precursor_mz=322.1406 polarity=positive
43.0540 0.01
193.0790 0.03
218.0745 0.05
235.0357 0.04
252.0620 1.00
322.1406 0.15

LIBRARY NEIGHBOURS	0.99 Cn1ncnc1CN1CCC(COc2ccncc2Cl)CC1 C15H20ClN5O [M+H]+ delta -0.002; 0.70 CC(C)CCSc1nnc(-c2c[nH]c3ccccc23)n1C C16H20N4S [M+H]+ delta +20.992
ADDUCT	[M+H]+
NEUTRAL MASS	321.1333
FORMULA	C16H23N3S2
FRAGMENTS	252.0620 C11H14N3S2+; 235.0357 C11H11N2S2+; 218.0745 C11H12N3S+
SMILES	CC(C)CCSc1nc(N)c2c3c(sc2n1)CC(C)CC3
NAME	2-(isopentylsulfanyl)-7-methyl-5,6,7,8-tetrahydro[1]benzothieno[2,3-d]pyrimidin-4-ylamine
INSTRUMENT	Orbitrap ID-X
COLLISION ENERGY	NCE 45%
